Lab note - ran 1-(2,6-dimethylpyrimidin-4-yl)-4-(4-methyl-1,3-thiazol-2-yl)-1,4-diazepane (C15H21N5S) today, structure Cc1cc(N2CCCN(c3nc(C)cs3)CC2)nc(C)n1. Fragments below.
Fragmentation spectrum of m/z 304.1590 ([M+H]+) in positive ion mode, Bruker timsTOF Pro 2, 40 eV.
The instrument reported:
MAJOR, over 30% at m/z 127.033 [C5H7N2S+] 136.088 [C7H10N3+] 153.049 [C7H9N2S+] 155.065 [C7H11N2S+] 162.104 [C9H12N3+] 164.119 [C9H14N3+] 181.080 [C9H13N2S+].
MODERATE, 5 to 30% at m/z 100.023 [C4H6NS+] 107.061 [C6H7N2+] 108.069 [C6H8N2+] 125.018 [C5H5N2S+] 137.095 [C7H11N3+] 150.103 [C8H12N3+] 190.135 [C11H16N3+] 304.160 [C15H22N5S+].
